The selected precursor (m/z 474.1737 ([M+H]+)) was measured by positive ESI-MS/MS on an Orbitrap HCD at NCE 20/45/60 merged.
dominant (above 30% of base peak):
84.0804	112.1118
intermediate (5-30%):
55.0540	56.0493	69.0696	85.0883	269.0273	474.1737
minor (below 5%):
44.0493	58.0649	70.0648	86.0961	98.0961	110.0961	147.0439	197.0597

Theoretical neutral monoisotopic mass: 473.1661. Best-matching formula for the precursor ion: C28H28NO4S+. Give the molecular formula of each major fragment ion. 112.1118 C7H14N+; 85.0883 C5H11N+; 84.0804 C5H10N+; 69.0696 C5H9+; 56.0493 C3H6N+. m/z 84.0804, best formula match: C5H10N+. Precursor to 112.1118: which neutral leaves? C21H14O4S. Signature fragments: 84.0804 = tetrahydropyridinium (piperidine type). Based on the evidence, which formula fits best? C28H27NO4S. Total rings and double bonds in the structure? 16. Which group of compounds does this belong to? Organic oxygen compounds > Organooxygen compounds > Carbonyl compounds. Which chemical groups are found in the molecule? ketone, phenol, tertiary amine, benzene ring, piperidine, thiophene. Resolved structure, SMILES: O=C(c1ccc(OCCN2CCCCC2)cc1)c1c(-c2ccc(O)cc2)sc2cc(O)ccc12. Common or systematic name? raloxifene.
